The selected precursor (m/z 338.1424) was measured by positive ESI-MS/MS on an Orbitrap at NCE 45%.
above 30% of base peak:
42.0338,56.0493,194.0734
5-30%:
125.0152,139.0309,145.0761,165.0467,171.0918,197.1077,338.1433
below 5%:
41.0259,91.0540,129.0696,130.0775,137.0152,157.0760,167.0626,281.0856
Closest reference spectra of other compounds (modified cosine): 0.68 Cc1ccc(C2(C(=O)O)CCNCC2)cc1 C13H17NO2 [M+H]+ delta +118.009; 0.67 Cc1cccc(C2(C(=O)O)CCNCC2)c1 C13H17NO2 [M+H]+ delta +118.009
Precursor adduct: [M+H]+
Composition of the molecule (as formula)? C20H20ClN3
Diagnostic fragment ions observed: 125.0152 = chlorobenzyl
Degrees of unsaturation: 12
Proposed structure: Clc1ccc(C2(c3ccc(-c4cn[nH]c4)cc3)CCNCC2)cc1
